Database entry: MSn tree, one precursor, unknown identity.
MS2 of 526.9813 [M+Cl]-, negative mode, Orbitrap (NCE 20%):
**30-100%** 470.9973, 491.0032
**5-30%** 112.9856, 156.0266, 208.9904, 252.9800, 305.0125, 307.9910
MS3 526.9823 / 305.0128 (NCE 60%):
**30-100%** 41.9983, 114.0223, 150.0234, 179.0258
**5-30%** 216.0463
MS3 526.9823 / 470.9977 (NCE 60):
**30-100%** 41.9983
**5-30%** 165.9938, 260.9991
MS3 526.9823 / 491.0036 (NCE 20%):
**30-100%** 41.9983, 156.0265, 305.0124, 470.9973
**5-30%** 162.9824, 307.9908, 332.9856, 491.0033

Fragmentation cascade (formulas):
C17H9Cl2F8N2O4-, minus ClFH2 gives C17H7ClF7N2O4-
C17H9Cl2F8N2O4-, minus ClH gives C17H8ClF8N2O4-
Q: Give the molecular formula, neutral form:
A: C17H9ClF8N2O4
Q: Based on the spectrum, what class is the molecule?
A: Benzenoids > Phenol ethers
Q: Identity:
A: Novaluron
Q: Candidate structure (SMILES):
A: O=C(NC(=O)c1c(F)cccc1F)Nc1ccc(OC(F)(F)C(F)OC(F)(F)F)c(Cl)c1
